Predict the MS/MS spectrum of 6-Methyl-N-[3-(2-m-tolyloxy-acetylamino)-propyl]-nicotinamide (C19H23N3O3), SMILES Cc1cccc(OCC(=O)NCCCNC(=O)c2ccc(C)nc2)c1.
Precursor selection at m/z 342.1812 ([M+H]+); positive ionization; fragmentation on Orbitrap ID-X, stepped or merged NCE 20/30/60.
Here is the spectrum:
0-5%: 98.084 [C5H10N2+] 93.057 [C6H7N+]
5-30%: 206.118 [C12H16NO2+] 177.102 [C10H13N2O+] 121.064 [C8H9O+] 110.060 99.068 [C5H9NO+] 65.038 [C5H5+]
30-100%: 342.180 [C19H24N3O3+] 205.133 [C12H17N2O+] 120.044 [C7H6NO+] 92.049 [C6H6N+]
